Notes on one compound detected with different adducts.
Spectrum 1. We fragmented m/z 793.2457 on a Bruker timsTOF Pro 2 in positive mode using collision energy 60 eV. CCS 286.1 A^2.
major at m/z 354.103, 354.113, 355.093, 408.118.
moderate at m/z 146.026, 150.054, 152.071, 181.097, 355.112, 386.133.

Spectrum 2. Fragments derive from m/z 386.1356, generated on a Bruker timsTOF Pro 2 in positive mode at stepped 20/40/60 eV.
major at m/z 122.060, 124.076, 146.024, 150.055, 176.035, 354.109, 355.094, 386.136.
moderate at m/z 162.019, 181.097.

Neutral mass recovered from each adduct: 385.1282 from 793.2457 as [2M+Na]+; 385.1283 from 386.1356 as [M+H]+.
Predicted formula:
C19H19N3O6
Identify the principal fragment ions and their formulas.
from the [2M+Na]+ precursor, 355.093 C18H15N2O6+; 181.097 C9H13N2O2+; 152.071 C8H10NO2+
Report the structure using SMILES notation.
CNC(=O)c1ccc(OC)c(NC(=O)C(=O)Nc2ccc(C(=O)OC)cc2)c1
